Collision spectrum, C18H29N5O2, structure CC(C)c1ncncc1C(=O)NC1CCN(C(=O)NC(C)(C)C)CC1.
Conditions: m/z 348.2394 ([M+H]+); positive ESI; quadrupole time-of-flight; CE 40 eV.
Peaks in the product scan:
    mz 84.081 intensity 25 C5H10N+
    mz 101.107 intensity 3 C5H13N2+
    mz 104.050 intensity 3 C7H6N+
    mz 121.077 intensity 4 C7H9N2+
    mz 131.061 intensity 8 C8H7N2+
    mz 149.072 intensity 100 C8H9N2O+
    mz 166.098 intensity 7 C8H12N3O+
    mz 232.145 intensity 5 C13H18N3O+
    mz 249.172 intensity 8 C13H21N4O+
    mz 275.151 intensity 8 C14H19N4O2+
